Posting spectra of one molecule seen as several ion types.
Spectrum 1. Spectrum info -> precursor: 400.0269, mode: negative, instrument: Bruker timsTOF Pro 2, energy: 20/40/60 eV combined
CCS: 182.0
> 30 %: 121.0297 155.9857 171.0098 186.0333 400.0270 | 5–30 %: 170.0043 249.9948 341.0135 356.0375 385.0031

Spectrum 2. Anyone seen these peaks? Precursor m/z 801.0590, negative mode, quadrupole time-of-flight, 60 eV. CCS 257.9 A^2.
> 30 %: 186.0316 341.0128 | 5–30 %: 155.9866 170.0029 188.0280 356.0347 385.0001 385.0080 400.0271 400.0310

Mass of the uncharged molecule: 401.0342 from 400.0269 as [M-H]-; 401.0331 from 801.0590 as [2M-H]-.
{"formula": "C16H16ClNO7S", "fragments": "from the [2M-H]- precursor, 400.0271 C16H15ClNO7S-; 186.0316 C8H9ClNO2-; 170.0029 C7H5ClNO2-", "name": "3-[(5-chloro-2,4-dimethoxyphenyl)sulfamoyl]-4-methoxybenzoic acid", "smiles": "COc1cc(OC)c(NS(=O)(=O)c2cc(C(=O)O)ccc2OC)cc1Cl"}
